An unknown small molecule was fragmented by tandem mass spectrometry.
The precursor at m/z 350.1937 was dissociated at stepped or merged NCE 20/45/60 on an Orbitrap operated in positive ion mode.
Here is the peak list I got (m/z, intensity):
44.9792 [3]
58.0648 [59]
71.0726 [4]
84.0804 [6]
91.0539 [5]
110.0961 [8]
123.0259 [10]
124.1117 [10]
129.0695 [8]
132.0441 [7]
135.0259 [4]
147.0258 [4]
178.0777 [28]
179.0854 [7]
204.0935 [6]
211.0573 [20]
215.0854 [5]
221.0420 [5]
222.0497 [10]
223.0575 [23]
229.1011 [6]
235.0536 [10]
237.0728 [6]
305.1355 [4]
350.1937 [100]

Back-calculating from [M+H-H2O]+, 350.1937 + 17.0033 yields a neutral mass of 367.1970 Da.
We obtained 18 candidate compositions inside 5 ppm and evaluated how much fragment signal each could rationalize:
C23H29NOS 0.0 ppm, 93%
C17H28F3NO4 -0.1 ppm, 63%
C15H25N7O4 +0.5 ppm, 71%
C13H27F2N7OS +1.1 ppm, 72%
C20H30FNO2S -3.1 ppm, 51%
Fragment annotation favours C23H29NOS, with a 0.0 ppm error and RDBE of 10.
Top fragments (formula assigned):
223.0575 C15H11S+, loss of C8H17N
222.0497 C15H10S+, loss of C8H18N
211.0573 C14H11S+, loss of C9H17N
178.0777 C14H10+, loss of C9H18NS
129.0695 C10H9+, loss of C13H19NS
124.1117 C8H14N+, loss of C15H14S
123.0259 C7H7S+, loss of C16H21N
110.0961 C7H12N+, loss of C16H16S
58.0648 C3H8N+, loss of C20H20S; dimethyliminium
Possible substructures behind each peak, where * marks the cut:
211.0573 *C1(*)c2ccccc2CSc2ccccc21
110.0961 *CCCC(*)CN(C)C
58.0648 *CN(C)C
The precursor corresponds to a C23H29NOS species with structure CN(C)CC1CCCCC1C1(O)c2ccccc2CSc2ccccc21.
